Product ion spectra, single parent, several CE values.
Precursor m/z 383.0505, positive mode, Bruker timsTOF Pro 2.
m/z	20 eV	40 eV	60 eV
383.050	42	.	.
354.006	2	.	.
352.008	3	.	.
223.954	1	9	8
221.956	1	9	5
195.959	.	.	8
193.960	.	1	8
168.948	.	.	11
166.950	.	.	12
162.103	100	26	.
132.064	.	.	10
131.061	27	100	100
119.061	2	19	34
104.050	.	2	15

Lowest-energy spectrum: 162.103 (C9H12N3+) on top. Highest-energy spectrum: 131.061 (C8H7N2+) on top.
1. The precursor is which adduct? [M+H]+
2. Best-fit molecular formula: C18H15BrN4O
3. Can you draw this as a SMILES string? CN(Cc1nc2ccccc2[nH]1)C(=O)c1cc2cc(Br)ccc2[nH]1
